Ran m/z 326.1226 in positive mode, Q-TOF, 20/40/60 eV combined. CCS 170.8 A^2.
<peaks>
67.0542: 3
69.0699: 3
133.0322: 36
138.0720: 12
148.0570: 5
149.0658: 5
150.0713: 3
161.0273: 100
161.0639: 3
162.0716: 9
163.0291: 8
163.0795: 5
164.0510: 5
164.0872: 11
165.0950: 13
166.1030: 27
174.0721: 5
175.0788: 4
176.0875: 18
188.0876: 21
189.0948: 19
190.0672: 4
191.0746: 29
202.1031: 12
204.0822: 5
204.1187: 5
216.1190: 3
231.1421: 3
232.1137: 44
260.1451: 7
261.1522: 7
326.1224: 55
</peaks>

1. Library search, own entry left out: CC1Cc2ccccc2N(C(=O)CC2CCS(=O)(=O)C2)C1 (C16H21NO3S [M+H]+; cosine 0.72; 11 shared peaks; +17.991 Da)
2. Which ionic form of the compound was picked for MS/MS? [M+H]+
3. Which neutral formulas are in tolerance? C16H20FNO3S (+1.6 ppm), C13H22Cl2FN3O (+9.0 ppm), C12H16FN7OS (+9.9 ppm); 49 CHNOPSFCl formulas within 10 ppm
4. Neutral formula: C16H20FNO3S
5. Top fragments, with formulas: 232.1137 C14H15FNO+, 188.0876 C12H11FN+, 166.1030 C10H13FN+, 161.0273 C6H9O3S+, 133.0322 C5H9O2S+
6. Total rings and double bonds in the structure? 7
7. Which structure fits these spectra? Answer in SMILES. Cc1ccc(F)c2c1N(C(=O)CC1CCS(=O)(=O)C1)CCC2
